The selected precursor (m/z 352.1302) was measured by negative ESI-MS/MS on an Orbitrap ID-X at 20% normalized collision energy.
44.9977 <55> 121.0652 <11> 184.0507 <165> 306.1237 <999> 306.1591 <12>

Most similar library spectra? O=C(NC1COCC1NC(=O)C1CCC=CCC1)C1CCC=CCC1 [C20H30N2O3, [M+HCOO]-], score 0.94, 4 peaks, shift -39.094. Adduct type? [M+HCOO]-. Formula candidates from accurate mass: C18H17N3O2 (-0.3 ppm), C10H21N5O4S (+1.9 ppm), C13H20F3N3S (-3.3 ppm); 17 CHNOPSFCl formulas within 5 ppm. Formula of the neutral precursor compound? C18H17N3O2. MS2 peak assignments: 306.1237 C18H16N3O2-. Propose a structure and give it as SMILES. c1(NC(=O)Cc2cccc(OC)c2)ccc(-c2ccn[nH]2)cc1. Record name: 2-(3-methoxyphenyl)-N-[4-(1H-pyrazol-3-yl)phenyl]acetamide.
